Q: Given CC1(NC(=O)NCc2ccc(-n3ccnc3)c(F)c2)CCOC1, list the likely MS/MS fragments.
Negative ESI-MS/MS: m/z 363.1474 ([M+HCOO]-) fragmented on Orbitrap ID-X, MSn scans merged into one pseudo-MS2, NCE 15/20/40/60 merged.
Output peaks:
intense, > 30 % | 44.9979; 141.0458 [C9H5N2-]; 161.0520 [C9H6FN2-]; 317.1419 [C16H18FN4O2-]
moderate, 5–30 % | 41.9983 [CNO-]; 67.0301 [C3H3N2-]; 91.0302; 159.0561; 190.0785 [C10H9FN3-]; 216.0577 [C11H7FN3O-]; 363.1477
faint, ≤ 5 % | 110.0413
